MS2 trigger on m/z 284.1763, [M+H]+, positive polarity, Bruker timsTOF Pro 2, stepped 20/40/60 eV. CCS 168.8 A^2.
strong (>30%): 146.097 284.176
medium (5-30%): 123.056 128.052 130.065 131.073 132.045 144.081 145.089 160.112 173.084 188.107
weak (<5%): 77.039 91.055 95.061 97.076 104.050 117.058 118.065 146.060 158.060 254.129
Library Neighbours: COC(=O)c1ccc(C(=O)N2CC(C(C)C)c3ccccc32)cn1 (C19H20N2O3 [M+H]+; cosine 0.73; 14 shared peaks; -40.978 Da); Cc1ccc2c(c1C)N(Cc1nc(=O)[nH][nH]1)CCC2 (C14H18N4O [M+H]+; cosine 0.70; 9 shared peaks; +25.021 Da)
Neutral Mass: 283.1685
Candidate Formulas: C9H23ClFN7 (+1.0 ppm), C17H21N3O (+2.0 ppm), C7H19F2N9O (+3.4 ppm), C9H25N5O3S (+4.3 ppm), C7H22FN9S (-4.5 ppm); 15 CHNOPSFCl formulas within 10 ppm
Formula: C17H21N3O
Fragments: 146.097 C10H12N+, 131.073 C9H9N+, 123.056 C6H7N2O+
Smiles: Cc1cnn(C)c1C(=O)N1c2ccccc2C(C)(C)C1C
